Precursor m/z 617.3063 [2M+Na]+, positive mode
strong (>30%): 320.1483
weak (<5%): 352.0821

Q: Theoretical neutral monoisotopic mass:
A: 297.1590
Q: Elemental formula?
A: C16H19N5O
Q: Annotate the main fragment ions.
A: 320.1483 C16H19N5NaO+
Q: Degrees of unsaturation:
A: 10
Q: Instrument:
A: Bruker timsTOF Pro 2
Q: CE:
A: 20/40/60 eV combined
Q: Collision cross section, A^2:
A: 240.4
